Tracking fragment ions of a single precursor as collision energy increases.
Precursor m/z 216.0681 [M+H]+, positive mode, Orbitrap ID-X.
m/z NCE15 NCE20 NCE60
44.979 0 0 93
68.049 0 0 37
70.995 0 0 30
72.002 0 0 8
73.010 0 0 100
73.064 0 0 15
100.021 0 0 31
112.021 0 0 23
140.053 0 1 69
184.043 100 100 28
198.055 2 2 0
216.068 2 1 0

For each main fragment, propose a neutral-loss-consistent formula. 184.043 C8H10NO2S+; 140.053 C7H10NS+; 100.021 C4H6NS+; 73.064 C4H9O+. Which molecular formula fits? C9H13NO3S. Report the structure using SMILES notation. COC(C)(C)c1nc(C)c(C(=O)O)s1.
